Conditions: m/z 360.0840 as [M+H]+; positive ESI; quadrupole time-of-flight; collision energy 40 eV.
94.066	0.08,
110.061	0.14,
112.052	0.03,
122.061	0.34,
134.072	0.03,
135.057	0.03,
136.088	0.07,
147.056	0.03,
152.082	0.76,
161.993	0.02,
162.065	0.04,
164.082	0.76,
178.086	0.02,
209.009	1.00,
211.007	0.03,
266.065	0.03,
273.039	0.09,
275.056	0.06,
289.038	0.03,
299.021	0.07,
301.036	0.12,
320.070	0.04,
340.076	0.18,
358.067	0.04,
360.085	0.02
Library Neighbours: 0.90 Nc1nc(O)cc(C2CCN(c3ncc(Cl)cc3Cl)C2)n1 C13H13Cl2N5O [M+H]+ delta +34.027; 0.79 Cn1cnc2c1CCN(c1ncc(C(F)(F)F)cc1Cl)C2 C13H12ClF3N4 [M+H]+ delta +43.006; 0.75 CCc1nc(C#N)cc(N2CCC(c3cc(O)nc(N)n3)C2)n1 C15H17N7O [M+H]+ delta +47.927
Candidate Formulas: C14H13ClF3N5O (+1.8 ppm), C13H17N3O7S (-5.6 ppm), C15H16F3N3S2 (+8.2 ppm); 117 CHNOPSFCl formulas within 10 ppm
Formula: C14H13ClF3N5O
Neutral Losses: FH (hydrogen fluoride) to 340.076
Smiles: n1c(C2CCN(c3ncc(C(F)(F)F)cc3Cl)C2)cc(O)nc1N
Name: 2-amino-6-{1-[3-chloro-5-(trifluoromethyl)pyridin-2-yl]pyrrolidin-3-yl}pyrimidin-4-ol
